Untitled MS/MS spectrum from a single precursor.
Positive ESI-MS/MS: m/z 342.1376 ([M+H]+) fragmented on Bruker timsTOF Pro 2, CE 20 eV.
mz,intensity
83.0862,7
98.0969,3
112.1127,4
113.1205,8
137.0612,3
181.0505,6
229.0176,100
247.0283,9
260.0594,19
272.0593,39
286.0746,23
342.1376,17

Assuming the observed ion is [M+H]+, M is 342.1376 - 1.0073 = 341.1303 Da.
53 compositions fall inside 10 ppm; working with C16H23NO5S (+1.8 ppm; RDBE 6).
Subformula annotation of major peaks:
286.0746 C12H16NO5S+, loss of C4H8
272.0593 C11H14NO5S+, loss of C5H10
260.0594 C10H14NO5S+, loss of C6H10
229.0176 C9H9O5S+, loss of C7H15N
113.1205 C7H15N+, loss of C9H9O5S
112.1127 C7H14N+, loss of C9H10O5S
83.0862 C6H11+, loss of C10H13NO5S
Proposed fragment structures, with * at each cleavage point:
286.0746 *C(C)N(C)S(=O)(=O)c1ccc(C(=O)OC)cc1OC
260.0594 *N(C)S(=O)(=O)c1ccc(C(=O)OC)cc1OC
229.0176 *S(=O)(=O)c1ccc(C(=O)OC)cc1OC
113.1205 *N(C)C(C)C1(C)CC1
Formula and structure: C16H23NO5S; COC(=O)c1ccc(S(=O)(=O)N(C)C(C)C2(C)CC2)c(OC)c1
